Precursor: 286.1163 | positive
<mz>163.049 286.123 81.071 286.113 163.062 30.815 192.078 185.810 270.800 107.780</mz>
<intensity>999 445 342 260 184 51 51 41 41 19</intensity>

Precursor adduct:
[M+H-NH3]+
Computed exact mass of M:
302.1354
Formula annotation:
C13H17F3N4O
PRECURSOR_FORMULA:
C13H15F3N3O+
Main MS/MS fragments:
192.078 C7H9F3N3+; 163.049 C6H6F3N2+; 81.071 C6H9+
What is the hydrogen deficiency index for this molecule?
6
SMILES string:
N(Cc1cc(C(F)(F)F)n(C)n1)C(=O)C1CC(N)C2CC12
Instrument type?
Bruker timsTOF Pro 2
Which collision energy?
20 eV
Collision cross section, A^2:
161.4
